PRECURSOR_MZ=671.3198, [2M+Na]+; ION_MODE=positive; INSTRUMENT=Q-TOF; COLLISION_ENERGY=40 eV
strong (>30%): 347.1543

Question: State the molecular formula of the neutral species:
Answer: C17H22F2N2O2
